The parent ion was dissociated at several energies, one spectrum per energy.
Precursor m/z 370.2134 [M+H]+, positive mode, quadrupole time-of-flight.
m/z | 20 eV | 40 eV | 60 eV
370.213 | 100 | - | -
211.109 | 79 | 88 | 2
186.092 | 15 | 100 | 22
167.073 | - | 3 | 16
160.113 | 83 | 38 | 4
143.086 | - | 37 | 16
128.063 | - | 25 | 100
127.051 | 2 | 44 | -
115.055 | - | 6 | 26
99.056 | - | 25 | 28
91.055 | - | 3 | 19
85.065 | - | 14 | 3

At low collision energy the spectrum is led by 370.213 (C21H28N3O3+); at high energy, 128.063 (C10H8+) takes over.
Annotated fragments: 211.109 C10H15N2O3+; 186.092 C12H12NO+; 167.073 C12H9N+; 160.113 C11H14N+; 143.086 C11H11+; 128.063 C10H8+; 127.051 C5H7N2O2+; 115.055 C9H7+
Formula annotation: C21H27N3O3
Connectivity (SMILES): c1cccc(C2=CCCN(C(=O)NC3CCN(C4CCOCC4)C3=O)C2)c1
